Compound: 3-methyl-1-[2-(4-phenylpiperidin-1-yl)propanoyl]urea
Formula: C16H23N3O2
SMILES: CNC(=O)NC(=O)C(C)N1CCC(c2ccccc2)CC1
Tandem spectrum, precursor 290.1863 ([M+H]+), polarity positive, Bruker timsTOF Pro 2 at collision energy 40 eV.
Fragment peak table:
major: 188.1441
moderate: 84.0810	103.0546	131.0861
minor: 91.0551	129.0679
Collision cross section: 171.4
